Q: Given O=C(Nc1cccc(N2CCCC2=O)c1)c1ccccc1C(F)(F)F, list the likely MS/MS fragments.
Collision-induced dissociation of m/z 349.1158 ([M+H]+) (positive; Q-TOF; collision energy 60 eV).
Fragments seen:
145.026	100
173.021	31
104.050	28
117.058	24
132.045	13
115.055	12
160.076	10
77.040	8
91.055	8
95.030	5
130.066	4
131.073	4
180.081	4
105.071	4
132.081	3
78.035	3
Collision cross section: 177.5
